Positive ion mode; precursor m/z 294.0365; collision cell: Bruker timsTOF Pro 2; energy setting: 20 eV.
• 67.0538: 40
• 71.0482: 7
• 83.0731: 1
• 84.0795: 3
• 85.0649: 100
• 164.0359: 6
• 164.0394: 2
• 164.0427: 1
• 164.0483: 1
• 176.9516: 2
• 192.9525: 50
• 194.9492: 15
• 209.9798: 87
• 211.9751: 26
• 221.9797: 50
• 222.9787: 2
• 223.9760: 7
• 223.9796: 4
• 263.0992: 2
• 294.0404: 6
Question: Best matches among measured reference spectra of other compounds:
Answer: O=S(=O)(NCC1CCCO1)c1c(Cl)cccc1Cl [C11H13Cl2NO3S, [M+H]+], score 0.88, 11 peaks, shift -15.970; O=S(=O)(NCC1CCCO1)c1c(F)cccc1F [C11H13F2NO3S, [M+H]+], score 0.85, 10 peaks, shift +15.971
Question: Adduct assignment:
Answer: [M+H]+
Question: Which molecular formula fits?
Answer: C11H13ClFNO3S
Question: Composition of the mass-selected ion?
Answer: C11H14ClFNO3S+
Question: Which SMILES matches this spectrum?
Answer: O=S(=O)(NCC1CCCO1)c1ccc(Cl)cc1F
